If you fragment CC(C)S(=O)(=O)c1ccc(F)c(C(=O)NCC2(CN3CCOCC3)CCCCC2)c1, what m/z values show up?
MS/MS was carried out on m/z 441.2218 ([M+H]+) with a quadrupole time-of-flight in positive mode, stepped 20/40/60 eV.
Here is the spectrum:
Big peaks (over 30%) at m/z 441.223 [C22H34FN2O4S+],229.033 [C10H10FO3S+].
Mid-size peaks (5 to 30%) at m/z 186.987 [C7H4FO3S+],109.101 [C8H13+],354.154 [C18H25FNO3S+],204.013 [C7H7FNO3S+],186.002 [C7H5FNO2S+],67.055 [C5H7+],246.060 [C10H13FNO3S+],88.076 [C4H10NO+].
Small peaks (up to 5%) at m/z 122.017 [C7H3FO+],399.175 [C19H28FN2O4S+],100.076 [C5H10NO+],196.170 [C12H22NO+],81.070 [C6H9+],231.031.
Collision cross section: 207.6
